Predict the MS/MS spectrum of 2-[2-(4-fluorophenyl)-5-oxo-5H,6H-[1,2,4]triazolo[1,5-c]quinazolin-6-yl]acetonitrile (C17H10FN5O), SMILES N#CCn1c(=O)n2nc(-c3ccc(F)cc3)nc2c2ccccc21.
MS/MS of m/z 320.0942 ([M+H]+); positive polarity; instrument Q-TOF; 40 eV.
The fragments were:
103.042 25
131.037 20
136.044 62
144.054 33
159.043 21
163.030 36
280.077 100 C15H9FN4O+
320.095 30 C17H11FN5O+
CCS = 174.4
